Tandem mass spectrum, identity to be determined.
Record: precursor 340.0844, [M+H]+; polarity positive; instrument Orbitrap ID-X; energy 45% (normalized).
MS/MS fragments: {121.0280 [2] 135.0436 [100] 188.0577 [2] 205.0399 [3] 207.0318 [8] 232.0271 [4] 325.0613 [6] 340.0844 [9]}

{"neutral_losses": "CH3 (a methyl radical) to 325.0613", "diagnostic_ions": "135.0436 = methylenedioxybenzyl or methoxybenzoyl", "formula": "C18H14ClN3O2", "rdbe": "13", "smiles": "Clc1ccc(-c2ncc(NC(=O)c3ccccc3OC)cn2)cc1"}
